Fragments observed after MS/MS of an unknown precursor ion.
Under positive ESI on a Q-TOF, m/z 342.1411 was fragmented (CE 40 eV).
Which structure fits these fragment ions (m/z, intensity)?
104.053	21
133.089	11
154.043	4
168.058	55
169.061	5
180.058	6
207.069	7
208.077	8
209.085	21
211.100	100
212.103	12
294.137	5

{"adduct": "[M+H]+", "neutral_mass": "341.1329", "precursor_ion": "C16H25ClN3OS+", "fragments": "211.100 C11H16ClN2+, 209.085 C11H14ClN2+, 168.058 C9H11ClN+, 133.089 C9H11N+, 104.053 C4H10NS+", "formula": "C16H24ClN3OS", "rdbe": "6", "groups": "amide, primary amine, aniline nitrogen, thioether, benzene ring, piperazine, aryl chloride", "smiles": "CSCCC(N)C(=O)N1CCN(c2cc(Cl)ccc2C)CC1"}
